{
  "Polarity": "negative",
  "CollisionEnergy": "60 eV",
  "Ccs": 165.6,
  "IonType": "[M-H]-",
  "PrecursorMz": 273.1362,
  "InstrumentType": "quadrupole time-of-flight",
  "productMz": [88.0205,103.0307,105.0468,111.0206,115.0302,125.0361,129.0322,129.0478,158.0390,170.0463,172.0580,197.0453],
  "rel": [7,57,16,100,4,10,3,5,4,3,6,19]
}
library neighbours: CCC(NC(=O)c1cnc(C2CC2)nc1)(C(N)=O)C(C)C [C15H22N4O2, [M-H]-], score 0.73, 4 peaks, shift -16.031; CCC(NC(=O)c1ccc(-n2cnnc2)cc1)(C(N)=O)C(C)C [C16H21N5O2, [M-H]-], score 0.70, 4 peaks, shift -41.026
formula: C14H18N4O2
fragments: 125.0361 C5H5N2O2-; 115.0302 C7H3N2-; 105.0468 C6H5N2-; 103.0307 C6H3N2-; 88.0205 C6H2N-
smiles: CCC(NC(=O)c1ccc(C#N)cn1)(C(N)=O)C(C)C
name: 2-[(5-cyanopyridin-2-yl)formamido]-2-ethyl-3-methylbutanamide
